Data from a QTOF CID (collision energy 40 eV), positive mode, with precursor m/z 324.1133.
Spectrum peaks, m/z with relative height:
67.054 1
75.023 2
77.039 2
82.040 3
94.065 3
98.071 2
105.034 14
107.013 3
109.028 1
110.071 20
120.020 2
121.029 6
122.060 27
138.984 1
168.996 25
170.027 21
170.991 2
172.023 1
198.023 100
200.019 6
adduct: [M+H]+
neutral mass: 323.1052
fragments: 198.023 C8H8NO3S+, 170.027 C7H8NO2S+, 168.996 C7H5O3S+, 122.060 C7H8NO+, 110.071 C5H8N3+, 105.034 C7H5O+, 94.065 C6H8N+
diagnostic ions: 105.034 = benzoyl, 77.039 = phenyl
formula: C13H17N5O3S
groups: amide; sulfonamide; benzene ring
smiles: CCn1cnnc1CNC(=O)c1cccc(S(=O)(=O)NC)c1
